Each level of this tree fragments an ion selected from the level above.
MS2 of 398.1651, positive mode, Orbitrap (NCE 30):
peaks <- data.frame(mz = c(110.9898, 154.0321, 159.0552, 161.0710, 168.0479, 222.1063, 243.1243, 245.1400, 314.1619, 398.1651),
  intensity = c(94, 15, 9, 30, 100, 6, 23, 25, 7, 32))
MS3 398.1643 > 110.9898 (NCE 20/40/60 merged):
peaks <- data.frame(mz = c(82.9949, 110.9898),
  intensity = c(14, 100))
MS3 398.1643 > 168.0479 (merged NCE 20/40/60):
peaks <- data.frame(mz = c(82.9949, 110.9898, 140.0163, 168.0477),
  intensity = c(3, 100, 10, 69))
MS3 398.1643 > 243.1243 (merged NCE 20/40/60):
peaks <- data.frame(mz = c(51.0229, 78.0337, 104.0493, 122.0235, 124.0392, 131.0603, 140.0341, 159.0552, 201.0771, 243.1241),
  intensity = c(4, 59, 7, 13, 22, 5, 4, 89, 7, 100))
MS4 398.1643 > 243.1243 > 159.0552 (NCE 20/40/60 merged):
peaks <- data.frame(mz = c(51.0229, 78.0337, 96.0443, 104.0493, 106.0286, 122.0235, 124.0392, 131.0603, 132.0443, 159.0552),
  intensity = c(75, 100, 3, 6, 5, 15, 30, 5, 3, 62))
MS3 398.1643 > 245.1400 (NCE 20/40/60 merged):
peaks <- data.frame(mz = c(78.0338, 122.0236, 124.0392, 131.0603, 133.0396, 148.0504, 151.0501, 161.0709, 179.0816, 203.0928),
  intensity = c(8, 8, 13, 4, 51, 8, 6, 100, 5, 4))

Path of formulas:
C20H24N5O2S+ -(C15H21N5O)-> C5H3OS+
C20H24N5O2S+ -(C12H14N4O)-> C8H10NOS+
C20H24N5O2S+ -(C7H9NOS)-> C13H15N4O+ -(C4H8N2)-> C9H7N2O+
C20H24N5O2S+ -(C7H7NOS)-> C13H17N4O+
- Adduct: [M+H]+
- Empirical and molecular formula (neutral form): C20H23N5O2S
- What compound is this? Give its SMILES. CCCc1noc(-c2cccnc2N2CCCN(C(=O)c3cccs3)CC2)n1
- Name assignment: 1-[3-(3-PROPYL-1,2,4-OXADIAZOL-5-YL)PYRIDIN-2-YL]-4-(THIOPHENE-2-CARBONYL)-1,4-DIAZEPANE
